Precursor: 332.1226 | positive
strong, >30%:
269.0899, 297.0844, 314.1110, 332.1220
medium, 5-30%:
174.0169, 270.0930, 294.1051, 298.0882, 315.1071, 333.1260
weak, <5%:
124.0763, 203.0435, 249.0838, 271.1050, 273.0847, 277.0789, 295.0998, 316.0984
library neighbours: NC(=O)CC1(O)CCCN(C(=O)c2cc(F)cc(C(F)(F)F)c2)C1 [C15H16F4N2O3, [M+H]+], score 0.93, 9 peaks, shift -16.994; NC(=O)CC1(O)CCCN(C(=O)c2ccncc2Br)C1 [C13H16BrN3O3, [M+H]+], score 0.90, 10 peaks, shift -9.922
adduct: [M+H]+
neutral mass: 331.1144
formula: C14H16F3N3O3
fragments: 314.1110 C14H15F3N3O2+, 297.0844 C14H12F3N2O2+, 269.0899 C13H12F3N2O+
neutral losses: H2O (water) to 314.1110
smiles: NC(=O)CC1(O)CCCN(C(=O)c2ccncc2C(F)(F)F)C1
instrument: Bruker timsTOF Pro 2
collision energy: 20 eV
ccs: 166.3
